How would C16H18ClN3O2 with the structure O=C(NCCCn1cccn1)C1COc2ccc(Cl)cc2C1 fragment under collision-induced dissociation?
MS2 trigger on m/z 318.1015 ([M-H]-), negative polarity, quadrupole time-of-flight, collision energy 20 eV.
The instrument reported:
[67.031,5.1%] = C3H3N2-
[167.027,100.0%] = C9H8ClO-
[180.022,5.0%] = C9H7ClNO-
[181.006,13.5%] = C9H6ClO2-
[288.092,49.2%] = C15H15ClN3O-
[318.101,75.9%] = C16H17ClN3O2-
CCS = 177.7
